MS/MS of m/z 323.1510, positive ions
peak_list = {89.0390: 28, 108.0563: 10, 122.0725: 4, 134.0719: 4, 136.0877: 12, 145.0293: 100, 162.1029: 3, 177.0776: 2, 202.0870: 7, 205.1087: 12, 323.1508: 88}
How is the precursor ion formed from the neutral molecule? [M+H]+
Which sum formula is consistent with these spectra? C18H18N4O2
Any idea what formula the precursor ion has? C18H19N4O2+
Exercise: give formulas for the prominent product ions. 205.1087 C10H13N4O+, 202.0870 C12H12NO2+, 145.0293 C9H5O2+, 136.0877 C7H10N3+, 134.0719 C7H8N3+, 122.0725 C6H8N3+, 108.0563 C5H6N3+, 89.0390 C7H5+
Structural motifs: amide; benzene ring; furan
Molecular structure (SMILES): O=C(c1cc2ccccc2o1)N1CCCN(c2cccnn2)CC1
Which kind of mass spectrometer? Bruker timsTOF Pro 2
Energy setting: 20/40/60 eV combined
CCS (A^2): 171.6
